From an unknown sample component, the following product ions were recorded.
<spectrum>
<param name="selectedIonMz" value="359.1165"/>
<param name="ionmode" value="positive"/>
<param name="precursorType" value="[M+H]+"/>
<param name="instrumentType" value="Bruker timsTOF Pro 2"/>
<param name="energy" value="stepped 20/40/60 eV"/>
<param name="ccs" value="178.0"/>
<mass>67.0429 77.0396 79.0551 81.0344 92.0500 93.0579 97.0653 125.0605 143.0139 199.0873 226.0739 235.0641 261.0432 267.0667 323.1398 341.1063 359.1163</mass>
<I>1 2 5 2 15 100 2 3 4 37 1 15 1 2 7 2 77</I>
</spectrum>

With [M+H]+ as the ion type, we get M = 359.1165 - 1.0073 = 358.1092.
Only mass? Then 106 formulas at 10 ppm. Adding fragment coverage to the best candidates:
C12H19ClN8OS +0.3 ppm, 100%
C10H21ClFN6O3P +1.9 ppm, 99%
C19H19ClN2O3 +2.2 ppm, 100%
C9H20ClFN8O2S -2.9 ppm, 98%
C9H17ClF2N8O3 +3.4 ppm, 99%
Equal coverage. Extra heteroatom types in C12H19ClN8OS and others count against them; C19H19ClN2O3 stands (+2.2 ppm, RDBE 11).
Fragment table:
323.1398 C19H19N2O3+, loss of hydrogen chloride (ClH)
235.0641 C12H12ClN2O+, loss of C7H8O2
199.0873 C12H11N2O+, loss of C7H9ClO2
93.0579 C6H7N+, loss of C13H13ClNO3
92.0500 C6H6N+, loss of C13H14ClNO3
Assign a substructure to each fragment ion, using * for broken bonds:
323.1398 *c1cc(NC(=O)C2CC3CCC2O3)ccc1OCc1cccnc1
235.0641 *Nc1ccc(OCc2cccnc2)c(Cl)c1
199.0873 *Nc1ccc(OCc2cccnc2)c(*)c1
93.0579 *Cc1cccnc1
We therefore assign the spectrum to O=C(Nc1ccc(OCc2cccnc2)c(Cl)c1)C1CC2CCC1O2, a compound of formula C19H19ClN2O3.
